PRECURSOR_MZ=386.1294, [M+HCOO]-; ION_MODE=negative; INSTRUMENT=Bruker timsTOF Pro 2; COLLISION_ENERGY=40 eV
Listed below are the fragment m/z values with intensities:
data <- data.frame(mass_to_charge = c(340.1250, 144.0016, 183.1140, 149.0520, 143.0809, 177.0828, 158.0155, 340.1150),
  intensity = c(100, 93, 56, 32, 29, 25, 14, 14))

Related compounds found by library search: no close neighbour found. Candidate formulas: C12H22F2N3O4P (-1.2 ppm), C16H21ClFN3O2 (+1.7 ppm), C15H21FN3O3P (+2.2 ppm), C8H19F4N5O5 (-3.0 ppm), C15H24N3O2PS (-4.4 ppm); 52 CHNOPSFCl formulas within 10 ppm. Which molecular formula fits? C16H21ClFN3O2. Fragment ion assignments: 340.1250 C16H20ClFN3O2-, 183.1140 C9H15N2O2-, 149.0520 C8H6FN2-, 144.0016 C6H4ClFN-, 143.0809 C6H11N2O2-. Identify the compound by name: 3-[1-(3-chloro-4-fluorophenyl)pyrrolidin-3-yl]-1-(oxan-4-yl)urea. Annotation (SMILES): O=C(NC1CCOCC1)NC1CCN(c2ccc(F)c(Cl)c2)C1.
